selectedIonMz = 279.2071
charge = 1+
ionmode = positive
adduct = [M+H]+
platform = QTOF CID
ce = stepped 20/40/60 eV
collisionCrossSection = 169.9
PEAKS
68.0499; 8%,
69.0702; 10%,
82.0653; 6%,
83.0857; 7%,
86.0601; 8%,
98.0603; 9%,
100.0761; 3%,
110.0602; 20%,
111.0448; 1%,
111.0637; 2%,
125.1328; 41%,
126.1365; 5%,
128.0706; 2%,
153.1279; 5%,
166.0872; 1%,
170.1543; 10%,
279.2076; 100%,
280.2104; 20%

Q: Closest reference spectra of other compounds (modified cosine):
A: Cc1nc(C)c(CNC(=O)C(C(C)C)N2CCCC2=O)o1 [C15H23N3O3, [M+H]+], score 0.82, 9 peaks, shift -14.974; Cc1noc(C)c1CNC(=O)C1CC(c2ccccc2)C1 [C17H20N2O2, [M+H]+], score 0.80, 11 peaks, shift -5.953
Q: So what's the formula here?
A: C16H26N2O2
Q: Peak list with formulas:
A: 125.1328 C9H17+, 110.0602 C6H8NO+, 69.0702 C5H9+
Q: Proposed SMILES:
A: Cc1noc(C)c1CNC(=O)C1(C)CCC(C)C1(C)C
